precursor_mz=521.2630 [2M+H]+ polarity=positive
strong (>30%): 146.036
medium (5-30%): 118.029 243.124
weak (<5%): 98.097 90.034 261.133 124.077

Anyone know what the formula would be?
C13H16N4O2
Main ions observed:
243.124 C13H15N4O+, 146.036 C7H4N3O+, 98.097 C6H12N+
Suggested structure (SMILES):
CCC1(O)CCN(C(=O)c2ccc3[nH]nnc3c2)C1
Structure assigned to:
1-(1H-1,2,3-benzotriazole-5-carbonyl)-3-ethylpyrrolidin-3-ol
Instrument:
Bruker timsTOF Pro 2
Energy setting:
60 eV
Collision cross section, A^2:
228.3
